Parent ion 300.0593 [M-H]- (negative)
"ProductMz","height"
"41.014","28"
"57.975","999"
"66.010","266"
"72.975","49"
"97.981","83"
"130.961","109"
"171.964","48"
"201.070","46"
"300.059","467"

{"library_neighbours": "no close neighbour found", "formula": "C10H15N5O2S2", "fragments": "171.964 C4H2N3OS2-; 130.961 C2HN3S2-; 97.981 C2N3S-; 72.975 C2HOS-; 57.975 CNS-", "groups": "amide, thioether, piperidine", "smiles": "NC(=O)C1CCN(C(=O)CSc2nnc(N)s2)CC1", "name": "1-{[(5-amino-1,3,4-thiadiazol-2-yl)sulfanyl]acetyl}piperidine-4-carboxamide", "instrument": "Orbitrap ID-X, MSn scans merged into one pseudo-MS2", "collision_energy": "stepped or merged NCE 20/30/40/60"}
